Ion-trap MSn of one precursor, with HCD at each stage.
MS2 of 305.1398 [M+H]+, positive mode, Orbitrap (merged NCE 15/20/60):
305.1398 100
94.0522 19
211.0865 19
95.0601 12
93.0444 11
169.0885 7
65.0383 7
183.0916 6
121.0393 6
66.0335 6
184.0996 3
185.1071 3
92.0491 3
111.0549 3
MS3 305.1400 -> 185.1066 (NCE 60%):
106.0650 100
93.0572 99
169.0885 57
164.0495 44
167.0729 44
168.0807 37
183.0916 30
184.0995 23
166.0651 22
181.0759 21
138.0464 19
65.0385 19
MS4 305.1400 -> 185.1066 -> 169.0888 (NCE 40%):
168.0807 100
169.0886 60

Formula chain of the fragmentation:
C18H17N4O+ -(C6H4N2O)-> C12H13N2+ -(H2N)-> C12H11N+
- State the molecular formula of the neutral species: C18H16N4O
- Best-matching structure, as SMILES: Cc1nnccc1C(=O)Nc1ccc(Cc2ccncc2)cc1
